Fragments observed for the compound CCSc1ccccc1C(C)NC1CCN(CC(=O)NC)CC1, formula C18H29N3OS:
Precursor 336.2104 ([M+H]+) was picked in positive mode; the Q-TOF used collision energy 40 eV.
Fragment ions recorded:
mz = [91.0546, 96.0813, 101.0715, 103.0547, 105.0702, 109.0115, 131.0861, 135.0271, 136.0348, 137.0425, 155.1181, 165.0741, 167.0697];
abundance = [7, 16, 5, 5, 7, 4, 8, 33, 60, 100, 11, 65, 4];
ion = ["C7H7+", "C6H10N+", "C4H9N2O+", "C8H7+", "C8H9+", "C6H5S+", "C10H11+", "C8H7S+", "C8H8S+", "C8H9S+", "C8H15N2O+", "C10H13S+", ""]
Collision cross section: 179.8
